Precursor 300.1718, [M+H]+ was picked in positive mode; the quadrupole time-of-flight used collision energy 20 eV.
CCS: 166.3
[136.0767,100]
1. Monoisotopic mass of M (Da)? 299.1634
2. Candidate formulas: C14H22FN3O3 (0.0 ppm), C11H27Cl2N5 (+0.6 ppm), C17H21N3O2 (+3.8 ppm), C22H21N (-9.6 ppm); 22 CHNOPSFCl formulas within 10 ppm
3. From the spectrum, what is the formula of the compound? C17H21N3O2
4. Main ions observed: 136.0767 C8H10NO+
5. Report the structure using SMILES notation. Cc1nc2c(o1)CCCC2NCc1ccc(CC(N)=O)cc1
